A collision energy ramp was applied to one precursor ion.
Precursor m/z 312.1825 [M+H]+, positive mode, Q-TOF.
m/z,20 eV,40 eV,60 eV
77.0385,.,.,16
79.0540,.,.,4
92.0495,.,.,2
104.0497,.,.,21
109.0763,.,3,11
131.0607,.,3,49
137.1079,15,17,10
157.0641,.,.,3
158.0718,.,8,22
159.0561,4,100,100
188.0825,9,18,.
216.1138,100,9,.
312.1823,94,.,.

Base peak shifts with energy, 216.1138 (C12H14N3O+) first, then 159.0561 (C9H7N2O+) at the top of the ramp.
fragments	216.1138 C12H14N3O+; 188.0825 C10H10N3O+; 159.0561 C9H7N2O+; 158.0718 C9H8N3+; 137.1079 C8H13N2+; 131.0607 C8H7N2+; 109.0763 C6H9N2+; 104.0497 C7H6N+
formula	C17H21N5O
smiles	Cc1ccn2cc(C(=O)NCCCn3nc(C)cc3C)nc2c1
